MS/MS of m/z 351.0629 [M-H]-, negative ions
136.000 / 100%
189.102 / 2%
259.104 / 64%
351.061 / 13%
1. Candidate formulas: C11H17F5N2OS2 (-0.2 ppm), C13H15F3N2O4S (-0.8 ppm), C12H18Cl2N4O4 (-0.9 ppm), C16H14F2N2O3S (+2.4 ppm); 68 CHNOPSFCl formulas within 5 ppm
2. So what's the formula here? C13H15F3N2O4S
3. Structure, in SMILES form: CC(C)CCNS(=O)(=O)c1ccc(-c2cc(C(F)(F)F)on2)o1
4. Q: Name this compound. N-(3-METHYLBUTYL)-5-[5-(TRIFLUOROMETHYL)-1,2-OXAZOL-3-YL]FURAN-2-SULFONAMIDE
5. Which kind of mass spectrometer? Orbitrap ID-X
6. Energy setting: NCE 20
